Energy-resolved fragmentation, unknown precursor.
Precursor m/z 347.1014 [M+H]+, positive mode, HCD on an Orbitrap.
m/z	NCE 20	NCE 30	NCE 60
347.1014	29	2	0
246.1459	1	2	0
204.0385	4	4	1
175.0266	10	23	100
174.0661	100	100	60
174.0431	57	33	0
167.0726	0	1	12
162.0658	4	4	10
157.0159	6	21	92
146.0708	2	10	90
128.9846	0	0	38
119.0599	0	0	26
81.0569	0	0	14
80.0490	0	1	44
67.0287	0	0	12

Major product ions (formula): 174.0661 C9H8N3O+, 174.0431 C6H9ClN3O+, 157.0159 C6H6ClN2O+, 146.0708 C8H8N3+, 128.9846 C4H2ClN2O+, 80.0490 C5H6N+, 67.0287 C3H3N2+
Which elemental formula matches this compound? C15H15ClN6O2
Can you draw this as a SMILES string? CCn1cc(Cl)c(C(=O)N2CCc3nc4cc[nH]n4c(=O)c3C2)n1
